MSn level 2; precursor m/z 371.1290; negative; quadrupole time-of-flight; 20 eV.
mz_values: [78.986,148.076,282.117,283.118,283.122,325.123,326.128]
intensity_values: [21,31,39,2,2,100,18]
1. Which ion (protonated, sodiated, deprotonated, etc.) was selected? [M+HCOO]-
2. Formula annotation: C15H22N2O4S
3. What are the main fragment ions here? 325.123 C15H21N2O4S-; 282.117 C14H20NO3S-; 148.076 C9H10NO-; 78.986 CH3O2S-
4. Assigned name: 3-(2-methanesulfonyl-2-methylpropyl)-1-(5-methyl-2,3-dihydro-1-benzofuran-3-yl)urea
5. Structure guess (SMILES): Cc1ccc2c(c1)C(NC(=O)NCC(C)(C)S(C)(=O)=O)CO2
